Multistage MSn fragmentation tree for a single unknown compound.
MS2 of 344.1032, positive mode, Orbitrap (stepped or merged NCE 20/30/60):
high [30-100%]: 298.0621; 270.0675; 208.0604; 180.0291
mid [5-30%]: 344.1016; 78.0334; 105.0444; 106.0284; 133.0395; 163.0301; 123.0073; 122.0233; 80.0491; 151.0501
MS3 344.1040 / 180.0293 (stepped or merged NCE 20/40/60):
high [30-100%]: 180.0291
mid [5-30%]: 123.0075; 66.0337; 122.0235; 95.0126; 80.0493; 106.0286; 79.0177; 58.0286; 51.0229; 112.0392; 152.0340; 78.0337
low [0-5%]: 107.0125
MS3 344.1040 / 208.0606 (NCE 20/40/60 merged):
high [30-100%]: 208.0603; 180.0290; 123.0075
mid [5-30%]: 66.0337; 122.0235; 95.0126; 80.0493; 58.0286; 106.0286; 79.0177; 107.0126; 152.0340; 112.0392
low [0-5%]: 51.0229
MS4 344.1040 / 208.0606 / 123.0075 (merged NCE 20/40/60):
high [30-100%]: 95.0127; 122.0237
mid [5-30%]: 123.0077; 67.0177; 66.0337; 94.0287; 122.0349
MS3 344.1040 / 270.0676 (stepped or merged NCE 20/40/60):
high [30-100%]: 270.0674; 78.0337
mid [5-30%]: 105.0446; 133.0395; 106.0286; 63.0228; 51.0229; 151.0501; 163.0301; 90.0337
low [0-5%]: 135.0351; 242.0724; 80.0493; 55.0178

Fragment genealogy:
C17H15FN3O4+, minus C3H6O2 gives C14H9FN3O2+
Q: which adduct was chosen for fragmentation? [M+H]+. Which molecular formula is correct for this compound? C17H14FN3O4. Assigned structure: CCOC(=O)Cn1cc(-c2nc(-c3ccccc3F)no2)ccc1=O.
